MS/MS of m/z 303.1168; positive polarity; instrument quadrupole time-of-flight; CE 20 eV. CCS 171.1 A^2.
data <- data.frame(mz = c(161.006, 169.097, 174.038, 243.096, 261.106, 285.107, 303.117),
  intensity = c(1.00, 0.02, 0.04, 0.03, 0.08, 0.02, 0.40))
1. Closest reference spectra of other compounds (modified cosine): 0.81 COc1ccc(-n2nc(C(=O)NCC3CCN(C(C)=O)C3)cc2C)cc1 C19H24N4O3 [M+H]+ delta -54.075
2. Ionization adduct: [M+H]+
3. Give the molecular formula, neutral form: C16H18N2O2S
4. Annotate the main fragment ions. 261.106 C14H17N2OS+; 174.038 C10H8NS+; 161.006 C9H5OS+
5. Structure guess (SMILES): C1(CNC(=O)c2csc3ccccc23)CCN(C(C)=O)C1
